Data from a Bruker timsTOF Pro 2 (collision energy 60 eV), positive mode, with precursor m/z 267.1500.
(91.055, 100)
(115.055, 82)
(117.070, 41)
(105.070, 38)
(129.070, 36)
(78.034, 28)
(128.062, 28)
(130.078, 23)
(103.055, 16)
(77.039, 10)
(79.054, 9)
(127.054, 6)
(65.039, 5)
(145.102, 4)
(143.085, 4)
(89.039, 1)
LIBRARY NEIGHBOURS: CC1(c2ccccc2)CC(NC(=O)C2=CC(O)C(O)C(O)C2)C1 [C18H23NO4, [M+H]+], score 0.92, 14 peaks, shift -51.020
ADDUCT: [M+H]+
FORMULA: C17H18N2O
FRAGMENTS: 129.070 C10H9+; 117.070 C9H9+; 115.055 C9H7+; 105.070 C8H9+; 91.055 C7H7+
GROUPS: amide, benzene ring, pyridine
SMILES: O=C(NCC1CCCc2ccccc21)c1ccccn1
